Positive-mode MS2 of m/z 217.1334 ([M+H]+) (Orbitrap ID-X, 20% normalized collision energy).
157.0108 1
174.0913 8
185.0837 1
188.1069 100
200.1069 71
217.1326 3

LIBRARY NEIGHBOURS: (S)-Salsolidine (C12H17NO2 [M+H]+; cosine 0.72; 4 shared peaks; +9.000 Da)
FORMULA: C13H16N2O
FRAGMENTS: 200.1069 C13H14NO+, 188.1069 C12H14NO+, 174.0913 C11H12NO+
NP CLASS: Alkaloids / Tryptophan alkaloids
SMILES: COc1ccc2c3c([nH]c2c1)C(C)NCC3
NAME: Tetrahydroharmine
